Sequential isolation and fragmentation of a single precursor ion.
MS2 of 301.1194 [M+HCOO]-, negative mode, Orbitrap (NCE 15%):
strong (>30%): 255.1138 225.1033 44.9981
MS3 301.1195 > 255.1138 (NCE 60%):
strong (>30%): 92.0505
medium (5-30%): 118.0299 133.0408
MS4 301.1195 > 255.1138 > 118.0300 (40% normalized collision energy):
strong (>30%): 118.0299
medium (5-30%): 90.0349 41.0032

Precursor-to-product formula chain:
C16H17N2O4- -(CH2O2)-> C15H15N2O2- -(C8H11NO)-> C7H4NO-
- Identify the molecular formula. C15H16N2O2
- Resolved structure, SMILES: c1cncc(CC(=O)NC(CO)c2ccccc2)c1
